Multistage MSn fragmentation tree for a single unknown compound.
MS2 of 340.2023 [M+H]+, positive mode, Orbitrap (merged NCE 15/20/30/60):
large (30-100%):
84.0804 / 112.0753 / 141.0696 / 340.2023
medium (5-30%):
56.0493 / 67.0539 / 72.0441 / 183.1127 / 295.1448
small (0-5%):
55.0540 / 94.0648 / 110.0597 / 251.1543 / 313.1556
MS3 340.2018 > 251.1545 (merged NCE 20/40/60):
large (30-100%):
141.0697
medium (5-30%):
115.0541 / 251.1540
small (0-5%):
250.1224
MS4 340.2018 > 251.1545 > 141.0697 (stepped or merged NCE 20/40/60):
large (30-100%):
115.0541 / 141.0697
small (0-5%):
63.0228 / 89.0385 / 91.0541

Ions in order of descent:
C20H26N3O2+ -(C3H7NO2)-> C17H19N2+ -(C6H10N2)-> C11H9+
FORMULA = C20H25N3O2
SMILES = CN(C)C(=O)N1CCC(C(=O)NCc2cccc3ccccc23)CC1
